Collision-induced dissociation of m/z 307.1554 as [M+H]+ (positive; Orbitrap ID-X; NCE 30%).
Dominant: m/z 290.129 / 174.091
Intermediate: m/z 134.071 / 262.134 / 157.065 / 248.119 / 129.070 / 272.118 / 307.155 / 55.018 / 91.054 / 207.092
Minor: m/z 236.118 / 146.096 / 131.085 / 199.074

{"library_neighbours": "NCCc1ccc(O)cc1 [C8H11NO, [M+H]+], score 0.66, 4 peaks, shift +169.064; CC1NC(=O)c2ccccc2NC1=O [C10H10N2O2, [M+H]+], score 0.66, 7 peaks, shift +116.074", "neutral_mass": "306.1481", "formula": "C18H18N4O", "precursor_ion": "C18H19N4O+", "fragments": "290.129 C18H16N3O+; 272.118 C18H14N3+; 262.134 C17H16N3+; 248.119 C16H14N3+; 174.091 C11H12NO+; 157.065 C11H9O+; 134.071 C7H8N3+; 129.070 C10H9+", "diagnostic_ions": "91.054 = benzyl/tropylium", "name": "rac-4-methyl-6-{[(2R,3S)-6-oxo-2-phenylpiperidin-3-yl]amino}pyridine-3-carbonitrile", "smiles": "Cc1cc(NC2CCC(=O)NC2c2ccccc2)ncc1C#N"}
